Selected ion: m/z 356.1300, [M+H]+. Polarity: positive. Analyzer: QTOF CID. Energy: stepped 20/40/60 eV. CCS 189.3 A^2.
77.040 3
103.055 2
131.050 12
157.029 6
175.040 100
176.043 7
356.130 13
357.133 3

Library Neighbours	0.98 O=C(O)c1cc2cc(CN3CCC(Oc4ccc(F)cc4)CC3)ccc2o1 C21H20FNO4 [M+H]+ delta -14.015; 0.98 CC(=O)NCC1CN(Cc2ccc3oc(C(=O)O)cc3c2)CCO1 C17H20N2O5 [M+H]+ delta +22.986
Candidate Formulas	C12H20ClF2N5O3 (+1.3 ppm), C20H18FNO4 (+2.1 ppm), C13H15F2N7O3 (+6.4 ppm), C11H22ClN5O6 (-8.8 ppm); 78 CHNOPSFCl formulas within 10 ppm
Formula	C20H18FNO4
Smiles	O=C(O)c1cc2cc(CN3CCC(Oc4cccc(F)c4)C3)ccc2o1
